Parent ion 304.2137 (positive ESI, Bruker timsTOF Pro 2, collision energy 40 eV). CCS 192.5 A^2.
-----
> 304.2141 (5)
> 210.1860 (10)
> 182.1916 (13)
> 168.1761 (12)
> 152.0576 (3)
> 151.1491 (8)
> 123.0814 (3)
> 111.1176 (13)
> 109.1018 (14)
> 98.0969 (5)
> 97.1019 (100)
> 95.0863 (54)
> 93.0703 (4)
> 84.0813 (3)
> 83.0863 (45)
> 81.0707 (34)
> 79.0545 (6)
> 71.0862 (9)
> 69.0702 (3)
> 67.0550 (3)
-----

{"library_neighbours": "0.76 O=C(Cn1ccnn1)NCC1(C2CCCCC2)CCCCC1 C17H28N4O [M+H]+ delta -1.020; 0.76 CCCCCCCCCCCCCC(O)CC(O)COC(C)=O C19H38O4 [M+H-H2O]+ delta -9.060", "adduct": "[M+H]+", "candidate_formulas": "C16H25N5O (+1.7 ppm), C14H30N3O2P (-3.8 ppm), C11H25F4N5 (+6.0 ppm); 8 CHNOPSFCl formulas within 10 ppm", "formula": "C16H25N5O", "fragments": "109.1018 C8H13+, 97.1019 C7H13+, 95.0863 C7H11+, 83.0863 C6H11+, 81.0707 C6H9+", "rdbe": "7", "smiles": "CCC(C)(C)C1CCC(NC(=O)Cn2cnc(C#N)n2)CC1"}
